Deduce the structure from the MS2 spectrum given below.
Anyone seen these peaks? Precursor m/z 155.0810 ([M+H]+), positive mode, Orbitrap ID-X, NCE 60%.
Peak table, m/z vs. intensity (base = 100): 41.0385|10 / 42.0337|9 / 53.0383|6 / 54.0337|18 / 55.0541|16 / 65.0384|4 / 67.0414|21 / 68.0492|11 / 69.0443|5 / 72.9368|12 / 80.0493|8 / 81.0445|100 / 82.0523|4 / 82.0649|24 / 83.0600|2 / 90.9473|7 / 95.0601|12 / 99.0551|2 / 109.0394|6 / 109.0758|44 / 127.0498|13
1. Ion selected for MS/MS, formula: C7H11N2O2+
2. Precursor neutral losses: CH2O2 (formic acid (or H2O + CO)) to 109.0758
3. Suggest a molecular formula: C7H10N2O2
4. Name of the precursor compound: 3-(1H-imidazol-4-yl)-2-methylpropanoic acid
5. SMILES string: CC(Cc1cnc[nH]1)C(=O)O
